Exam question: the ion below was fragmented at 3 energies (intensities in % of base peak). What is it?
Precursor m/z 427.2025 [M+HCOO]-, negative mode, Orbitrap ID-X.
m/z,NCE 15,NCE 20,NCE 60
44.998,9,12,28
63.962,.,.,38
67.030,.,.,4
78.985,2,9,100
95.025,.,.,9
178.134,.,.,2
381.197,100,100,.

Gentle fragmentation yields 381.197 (C18H29N4O3S-) as the main ion, while stronger fragmentation makes 78.985 (CH3O2S-) the main ion.
Q: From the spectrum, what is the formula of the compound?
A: C18H30N4O3S
Q: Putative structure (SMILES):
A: Cn1cc(NC(=O)N2CCCC(CS(C)(=O)=O)C2)c(C2CCCCC2)n1
